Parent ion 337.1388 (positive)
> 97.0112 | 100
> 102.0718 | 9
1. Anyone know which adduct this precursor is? [M+H]+
2. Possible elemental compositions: C10H21N6O5P (+1.2 ppm), C17H21FN2O2S (+2.2 ppm), C14H25FN2O2S2 (-7.8 ppm); 65 CHNOPSFCl formulas within 10 ppm
3. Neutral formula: C17H21FN2O2S
4. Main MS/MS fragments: 102.0718 C5H9FN+; 97.0112 C5H5S+
5. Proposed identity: N-{[(2S,4S)-4-fluoro-1-[(thiophen-2-yl)methyl]pyrrolidin-2-yl]methyl}-3-(furan-3-yl)propanamide
6. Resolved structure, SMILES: O=C(CCc1ccoc1)NCC1CC(F)CN1Cc1cccs1
7. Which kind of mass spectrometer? Bruker timsTOF Pro 2
8. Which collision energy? 40 eV
9. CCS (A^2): 174.1
